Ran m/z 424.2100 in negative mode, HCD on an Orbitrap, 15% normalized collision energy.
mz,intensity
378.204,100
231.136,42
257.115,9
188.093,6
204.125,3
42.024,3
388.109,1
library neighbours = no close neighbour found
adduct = [M+HCOO]-
formula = C20H25N7O
groups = urea; benzene ring; piperazine
smiles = CCc1ccc(NC(=O)N2CCN(c3cnn4c(CC)nnc4c3)CC2)cc1
name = 4-{3-ETHYL-[1,2,4]TRIAZOLO[4,3-B]PYRIDAZIN-7-YL}-N-(4-ETHYLPHENYL)PIPERAZINE-1-CARBOXAMIDE
